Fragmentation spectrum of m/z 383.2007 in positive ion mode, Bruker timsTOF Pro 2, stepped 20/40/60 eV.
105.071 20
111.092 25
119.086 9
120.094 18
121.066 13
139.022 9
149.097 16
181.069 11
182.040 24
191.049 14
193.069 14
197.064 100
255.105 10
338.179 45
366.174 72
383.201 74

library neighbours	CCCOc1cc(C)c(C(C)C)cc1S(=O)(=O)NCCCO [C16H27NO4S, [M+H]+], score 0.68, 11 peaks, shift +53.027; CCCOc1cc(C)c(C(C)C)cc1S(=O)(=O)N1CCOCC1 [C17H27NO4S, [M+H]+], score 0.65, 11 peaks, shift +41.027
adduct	[M+H]+
candidate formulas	C19H30N2O4S (+2.1 ppm), C22H27ClN4 (+2.6 ppm), C24H27FO3 (-2.6 ppm), C22H32ClFS (+9.7 ppm); 67 CHNOPSFCl formulas within 10 ppm
formula	C19H30N2O4S
precursor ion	C19H31N2O4S+
fragments	366.174 C19H28NO4S+, 338.179 C18H28NO3S+, 197.064 C10H13O2S+, 193.069 C11H13OS+, 182.040 C9H10O2S+, 149.097 C10H13O+, 120.094 C9H12+, 111.092 C6H11N2+
smiles	CCCOc1cc(C)c(C(C)C)cc1S(=O)(=O)N1CCC(C(N)=O)CC1
